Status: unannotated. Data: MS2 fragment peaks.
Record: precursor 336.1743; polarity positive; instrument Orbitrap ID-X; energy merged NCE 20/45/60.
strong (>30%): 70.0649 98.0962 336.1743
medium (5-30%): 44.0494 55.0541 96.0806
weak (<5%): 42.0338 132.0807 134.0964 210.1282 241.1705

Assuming [M+H]+, what neutral mass results? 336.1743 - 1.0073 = 335.1670 Da.
Elemental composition C17H25N3O2S (+0.8 ppm, RDBE 7), picked from 17 formulas within 5 ppm.
Proposed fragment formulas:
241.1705 C16H21N2+, loss of CH5NO2S
210.1282 C15H16N+, loss of C2H10N2O2S
98.0962 C6H12N+, loss of C11H14N2O2S
96.0806 C6H10N+, loss of C11H16N2O2S
70.0649 C4H8N+, loss of C13H18N2O2S
55.0541 C4H7+, loss of C13H19N3O2S
44.0494 C2H6N+, loss of C15H20N2O2S
42.0338 C2H4N+, loss of C15H22N2O2S
Which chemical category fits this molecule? Indoles
The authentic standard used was naratriptan, C17H25N3O2S, SMILES CNS(=O)(=O)CCc1ccc2[nH]cc(C3CCN(C)CC3)c2c1.
